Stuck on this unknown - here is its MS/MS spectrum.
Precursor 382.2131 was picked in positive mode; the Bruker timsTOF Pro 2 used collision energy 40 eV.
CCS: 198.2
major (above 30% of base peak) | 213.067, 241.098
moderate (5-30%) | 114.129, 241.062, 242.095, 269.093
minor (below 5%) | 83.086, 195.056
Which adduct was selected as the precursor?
[M+H]+
Neutral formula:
C22H27N3O3
Present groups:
amide; benzene ring
Propose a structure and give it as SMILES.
CN(C(=O)c1ccccc1NC(=O)c1coc(C2CCC2)n1)C1CCCCC1
Known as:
2-cyclobutyl-N-{2-[cyclohexyl(methyl)carbamoyl]phenyl}-1,3-oxazole-4-carboxamide
